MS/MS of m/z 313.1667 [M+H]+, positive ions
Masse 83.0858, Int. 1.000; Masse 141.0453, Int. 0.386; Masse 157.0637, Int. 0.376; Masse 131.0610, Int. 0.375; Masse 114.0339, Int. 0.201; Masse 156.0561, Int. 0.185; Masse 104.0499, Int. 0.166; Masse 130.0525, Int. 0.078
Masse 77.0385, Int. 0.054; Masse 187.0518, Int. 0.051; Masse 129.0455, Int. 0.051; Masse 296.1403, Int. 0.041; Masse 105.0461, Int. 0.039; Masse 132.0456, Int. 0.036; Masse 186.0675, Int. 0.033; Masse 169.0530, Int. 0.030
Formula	C17H20N4O2
Fragments	296.1403 C17H18N3O2+; 186.0675 C10H8N3O+; 157.0637 C11H9O+; 156.0561 C9H6N3+; 141.0453 C9H5N2+; 104.0499 C7H6N+; 83.0858 C6H11+; 77.0385 C6H5+
Diagnostic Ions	77.0385 = phenyl
Name	1-[4-(1-methylcyclopentaneamido)phenyl]-1H-pyrazole-3-carboxamide
Smiles	c1cc(NC(=O)C2(C)CCCC2)ccc1-n1ccc(C(N)=O)n1
Instrument	Bruker timsTOF Pro 2
Collision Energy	60 eV
Ccs	188.1
